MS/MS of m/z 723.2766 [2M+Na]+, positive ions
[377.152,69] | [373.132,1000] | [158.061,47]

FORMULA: C21H19FN2O2
FRAGMENTS: 373.132 C21H19FN2NaO2+
SMILES: C=C1c2ccccc2C(=O)N1CC(=O)N1CCCC1c1cccc(F)c1
INSTRUMENT: Bruker timsTOF Pro 2
COLLISION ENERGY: 60 eV
CCS: 256.9
